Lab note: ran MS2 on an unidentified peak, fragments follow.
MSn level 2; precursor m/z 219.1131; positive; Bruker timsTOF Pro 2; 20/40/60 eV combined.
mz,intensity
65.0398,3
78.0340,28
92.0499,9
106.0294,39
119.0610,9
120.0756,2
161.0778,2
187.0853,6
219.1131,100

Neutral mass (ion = [M+H-CH3OH]+): 219.1131 + 31.0189 = 250.1320 Da.
Tolerance 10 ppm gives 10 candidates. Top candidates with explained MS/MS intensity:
C13H18N2O3 +1.2 ppm, 90%
C8H19ClN6O +4.6 ppm, 43%
C7H19N6O2P +5.3 ppm, 58%
C11H23O4P -5.4 ppm, 3%
With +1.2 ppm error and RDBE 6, C13H18N2O3 fits the fragments better than the alternatives.
Breaking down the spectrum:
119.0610 C7H7N2+, loss of C5H8O2
106.0294 C6H4NO+, loss of C6H11NO
92.0499 C6H6N+, loss of C6H9NO2
78.0340 C5H4N+, loss of C7H11NO2
For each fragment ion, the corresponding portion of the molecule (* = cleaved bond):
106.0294 *C(=O)c1ccncc1
78.0340 *c1ccncc1
Result: 4-[(2S,4S)-4-methoxy-2-(methoxymethyl)pyrrolidine-1-carbonyl]pyridine | C13H18N2O3 | COCC1CC(OC)CN1C(=O)c1ccncc1
